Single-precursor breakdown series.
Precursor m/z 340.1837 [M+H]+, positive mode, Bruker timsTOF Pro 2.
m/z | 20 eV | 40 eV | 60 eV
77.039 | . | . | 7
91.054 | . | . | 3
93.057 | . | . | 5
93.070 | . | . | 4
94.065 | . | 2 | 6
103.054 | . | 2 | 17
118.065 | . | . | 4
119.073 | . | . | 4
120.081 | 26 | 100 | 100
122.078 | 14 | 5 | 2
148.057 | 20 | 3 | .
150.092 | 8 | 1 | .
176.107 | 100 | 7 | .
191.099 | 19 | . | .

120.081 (C8H10N+) becomes the base peak at high energy, while 176.107 (C11H14NO+) holds that role at low energy.
1. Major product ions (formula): 191.099 C8H13F2N2O+, 176.107 C11H14NO+, 148.057 C6H8F2NO+, 122.078 C5H10F2N+, 120.081 C8H10N+, 103.054 C8H7+
2. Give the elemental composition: C17H23F2N3O2
3. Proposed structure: CCC(=O)Nc1ccc(C(C)NC(=O)N(CC(F)F)C2CC2)cc1
